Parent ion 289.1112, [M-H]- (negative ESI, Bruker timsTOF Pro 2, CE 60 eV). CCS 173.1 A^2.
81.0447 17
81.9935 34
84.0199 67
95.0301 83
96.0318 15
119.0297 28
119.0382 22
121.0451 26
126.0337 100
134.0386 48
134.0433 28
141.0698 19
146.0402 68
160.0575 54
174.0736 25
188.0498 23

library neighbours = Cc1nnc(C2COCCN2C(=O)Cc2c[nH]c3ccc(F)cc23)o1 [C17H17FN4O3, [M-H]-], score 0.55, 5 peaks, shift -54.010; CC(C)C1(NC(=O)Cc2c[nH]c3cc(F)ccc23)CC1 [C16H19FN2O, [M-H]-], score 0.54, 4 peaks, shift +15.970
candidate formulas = C14H15FN4O2 (+2.0 ppm), C11H19ClF4N2 (+4.1 ppm), C13H20ClFN2O2 (-4.3 ppm), C13H19FO6 (+6.6 ppm), C10H21ClF2N2O3 (-8.3 ppm); 30 CHNOPSFCl formulas within 10 ppm
formula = C14H15FN4O2
smiles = CC1CC(c2ccc(F)cc2)CN1C(=O)c1nc(=O)[nH][nH]1
name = 5-[4-(4-fluorophenyl)-2-methylpyrrolidine-1-carbonyl]-2,3-dihydro-1H-1,2,4-triazol-3-one
